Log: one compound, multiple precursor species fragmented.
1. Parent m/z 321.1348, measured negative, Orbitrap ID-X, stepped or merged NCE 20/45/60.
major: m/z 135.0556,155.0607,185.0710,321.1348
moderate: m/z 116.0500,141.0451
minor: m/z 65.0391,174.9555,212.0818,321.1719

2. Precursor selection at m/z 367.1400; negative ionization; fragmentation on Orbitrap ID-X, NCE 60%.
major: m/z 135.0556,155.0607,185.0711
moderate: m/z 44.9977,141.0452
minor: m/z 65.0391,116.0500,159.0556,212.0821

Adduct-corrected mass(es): 322.1421 from 321.1348 as [M-H]-; 322.1418 from 367.1400 as [M+HCOO]-.
{"formula": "C18H18N4O2", "fragments": "from the [M+HCOO]- precursor, 185.0711 C11H9N2O-; 155.0607 C10H7N2-; 141.0452 C9H5N2-; 135.0556 C7H7N2O-; 116.0500 C8H6N-", "smiles": "O=C(NCCn1cnc(C2CC2)cc1=O)c1ccc2cc[nH]c2c1"}
